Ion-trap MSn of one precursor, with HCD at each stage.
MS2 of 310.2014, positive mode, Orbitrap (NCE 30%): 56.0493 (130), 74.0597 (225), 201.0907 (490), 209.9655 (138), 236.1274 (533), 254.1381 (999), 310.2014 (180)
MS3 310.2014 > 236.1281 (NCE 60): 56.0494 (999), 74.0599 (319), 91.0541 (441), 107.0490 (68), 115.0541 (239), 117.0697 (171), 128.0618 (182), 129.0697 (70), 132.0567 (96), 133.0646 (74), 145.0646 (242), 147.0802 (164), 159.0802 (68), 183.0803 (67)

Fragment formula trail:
C17H28NO4+ -(C4H10O)-> C13H18NO3+
{"adduct": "[M+H]+", "formula": "C17H27NO4", "class": "Benzenoids / Tetralins", "smiles": "c1ccc2c(c1OCC(O)CNC(C)(C)C)CC(O)C(O)C2", "name": "nadolol"}
